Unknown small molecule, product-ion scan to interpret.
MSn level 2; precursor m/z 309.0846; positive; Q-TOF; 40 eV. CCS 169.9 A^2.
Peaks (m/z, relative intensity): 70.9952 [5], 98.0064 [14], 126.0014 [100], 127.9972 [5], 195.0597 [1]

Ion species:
[M+H]+
Computed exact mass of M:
308.0766
Main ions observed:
126.0014 C5H4NOS+; 98.0064 C4H4NS+
m/z 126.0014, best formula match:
C5H4NOS+
Neutral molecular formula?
C13H16N4OS2
Rings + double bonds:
8
Which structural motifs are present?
amide, aniline nitrogen, piperazine, thiazole
Structure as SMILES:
Cc1csc(N2CCN(C(=O)c3scnc3C)CC2)n1
